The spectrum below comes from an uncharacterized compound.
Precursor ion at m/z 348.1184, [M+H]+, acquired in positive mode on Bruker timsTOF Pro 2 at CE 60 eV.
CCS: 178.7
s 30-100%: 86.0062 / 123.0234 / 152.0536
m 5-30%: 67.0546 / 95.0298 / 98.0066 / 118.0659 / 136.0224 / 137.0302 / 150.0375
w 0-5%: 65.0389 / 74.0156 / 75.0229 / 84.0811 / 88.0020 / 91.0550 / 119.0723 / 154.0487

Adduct [M+H]+ -> M = 348.1184 - 1.0073 = 347.1111 Da
Filtering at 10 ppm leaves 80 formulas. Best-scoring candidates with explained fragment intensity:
C8H20F2N7O2PS +1.8 ppm, 95%
C17H18FN3O2S +2.2 ppm, 98%
C17H21N3OS2 -4.3 ppm, 93%
Result: C17H18FN3O2S explains the most MS/MS signal at +2.2 ppm, RDBE 10.
Major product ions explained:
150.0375 C8H8NS+, loss of C9H11FN2O2
119.0723 C8H9N+, loss of C9H10FN2O2S
95.0298 C6H4F+, loss of C11H15N3O2S
86.0062 C3H4NS+, loss of C14H15FN2O2
84.0811 C5H10N+, loss of C12H9FN2O2S
67.0546 C5H7+, loss of C12H12FN3O2S
Taken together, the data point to 2-[(3-fluorophenyl)formamido]-N-[1-(1,3-thiazol-2-yl)cyclopentyl]acetamide (C17H18FN3O2S; O=C(CNC(=O)c1cccc(F)c1)NC1(c2nccs2)CCCC1).
